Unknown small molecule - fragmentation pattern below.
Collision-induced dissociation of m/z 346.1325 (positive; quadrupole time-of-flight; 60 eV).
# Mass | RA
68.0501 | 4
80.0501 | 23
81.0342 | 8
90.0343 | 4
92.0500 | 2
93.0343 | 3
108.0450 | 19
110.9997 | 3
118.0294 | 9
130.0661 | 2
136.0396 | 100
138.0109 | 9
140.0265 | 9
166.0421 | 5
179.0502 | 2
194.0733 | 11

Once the [M+H]+ adduct is accounted for, M = 346.1325 - 1.0073 = 345.1252 Da.
Formula: C18H20ClN3O2, +2.4 ppm, RDBE 10 (one of 65 candidates at 10 ppm).
Peak-by-peak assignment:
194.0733 C11H13ClN+, loss of C7H8N2O2
166.0421 C9H9ClN+, loss of C9H12N2O2
140.0265 C7H7ClN+, loss of C11H14N2O2
138.0109 C7H5ClN+, loss of C11H16N2O2
136.0396 C7H6NO2+, loss of C11H15ClN2
118.0294 C7H4NO+, loss of C11H17ClN2O
108.0450 C6H6NO+, loss of C12H15ClN2O
81.0342 C5H5O+, loss of C13H16ClN3O
80.0501 C5H6N+, loss of C13H15ClN2O2
All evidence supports C18H20ClN3O2 with the connectivity Cc1cc(=O)[nH]cc1C(=O)NCC1CCN(c2ccc(Cl)cc2)C1.
